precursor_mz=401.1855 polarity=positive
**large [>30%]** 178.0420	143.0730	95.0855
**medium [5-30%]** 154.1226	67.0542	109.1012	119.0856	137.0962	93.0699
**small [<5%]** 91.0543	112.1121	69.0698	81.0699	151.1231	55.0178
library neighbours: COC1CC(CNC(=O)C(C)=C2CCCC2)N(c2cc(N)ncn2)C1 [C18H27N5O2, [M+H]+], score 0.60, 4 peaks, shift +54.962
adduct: [M+H]+
formula: C20H25ClN6O
precursor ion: C20H26ClN6O+
smiles: O=C(CC1(Cn2cnnn2)CCCCC1)NCCc1c[nH]c2ccc(Cl)cc12
instrument: Orbitrap ID-X
collision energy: NCE 60
